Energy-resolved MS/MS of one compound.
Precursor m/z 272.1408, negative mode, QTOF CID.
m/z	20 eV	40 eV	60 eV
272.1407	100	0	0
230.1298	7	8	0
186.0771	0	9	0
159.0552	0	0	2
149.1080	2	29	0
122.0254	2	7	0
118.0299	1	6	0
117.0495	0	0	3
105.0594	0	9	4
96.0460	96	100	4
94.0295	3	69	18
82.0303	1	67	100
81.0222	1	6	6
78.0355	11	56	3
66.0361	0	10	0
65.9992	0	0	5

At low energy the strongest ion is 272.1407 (C15H18N3O2-), but at high energy 82.0303 (C4H4NO-) outgrows it.
1. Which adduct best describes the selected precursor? [M-H]-
2. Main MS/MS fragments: 149.1080 C9H13N2-, 96.0460 C5H6NO-, 94.0295 C5H4NO-, 82.0303 C4H4NO-, 78.0355 C5H4N-, 66.0361 C4H4N-
3. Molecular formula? C15H19N3O2
4. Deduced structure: c1(NC(=O)Cc2cc(C)on2)cccc(CNCC)c1
